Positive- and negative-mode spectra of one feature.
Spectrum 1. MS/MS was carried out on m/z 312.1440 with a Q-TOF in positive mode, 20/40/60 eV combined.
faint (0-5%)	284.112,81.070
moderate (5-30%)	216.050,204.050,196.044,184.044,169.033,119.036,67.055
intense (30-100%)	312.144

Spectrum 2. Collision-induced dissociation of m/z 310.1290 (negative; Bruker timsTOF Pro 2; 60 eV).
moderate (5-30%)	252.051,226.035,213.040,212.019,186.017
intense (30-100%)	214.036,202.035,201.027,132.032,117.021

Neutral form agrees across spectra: 311.1367 from 312.1440 as [M+H]+; 311.1363 from 310.1290 as [M-H]-.
Neutral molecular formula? C14H16F3N5. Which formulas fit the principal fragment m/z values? from the [M-H]- precursor, 214.036 C7H3F3N5-; 212.019 C7HF3N5-; 202.035 C6H3F3N5-; 132.032 C5H2N5-; 117.021 C5HN4-. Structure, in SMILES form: c1(C(F)(F)F)nc(N2CCCC2C2CCC2)c2nc[nH]c2n1. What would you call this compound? 6-(2-cyclobutylpyrrolidin-1-yl)-2-(trifluoromethyl)-9H-purine.
